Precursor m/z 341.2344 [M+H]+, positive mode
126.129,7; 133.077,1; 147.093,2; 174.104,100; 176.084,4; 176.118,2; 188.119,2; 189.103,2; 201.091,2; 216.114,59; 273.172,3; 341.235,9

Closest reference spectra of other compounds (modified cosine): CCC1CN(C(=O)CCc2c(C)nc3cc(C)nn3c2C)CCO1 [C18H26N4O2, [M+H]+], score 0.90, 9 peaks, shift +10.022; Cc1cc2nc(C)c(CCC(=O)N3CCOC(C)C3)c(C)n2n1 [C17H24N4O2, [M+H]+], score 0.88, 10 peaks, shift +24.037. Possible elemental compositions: C20H28N4O (+2.4 ppm), C16H33FO6 (+3.0 ppm), C15H28F4N4 (+6.2 ppm), C16H34ClFN2O2 (-6.4 ppm), C17H32N4OS (-7.5 ppm); 20 CHNOPSFCl formulas within 10 ppm. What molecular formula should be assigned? C20H28N4O. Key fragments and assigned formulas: 216.114 C12H14N3O+, 174.104 C10H12N3+, 126.129 C8H16N+. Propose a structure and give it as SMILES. Cc1cc2nc(C)c(CCC(=O)N(C3CCCC3)C3CC3)c(C)n2n1. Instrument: Bruker timsTOF Pro 2. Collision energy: 40 eV. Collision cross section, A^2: 187.0.
